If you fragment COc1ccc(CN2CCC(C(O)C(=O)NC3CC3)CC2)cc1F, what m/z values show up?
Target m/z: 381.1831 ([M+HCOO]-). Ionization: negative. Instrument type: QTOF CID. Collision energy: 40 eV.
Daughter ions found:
336.1773:6.4, 335.1749:8.1, 251.1321:3.9, 250.1246:88.8, 232.1179:5.2, 220.1131:21.4, 206.0975:4.1, 166.0671:13.9, 164.0518:100.0, 151.0456:21.9, 111.0436:6.0, 92.0500:2.4
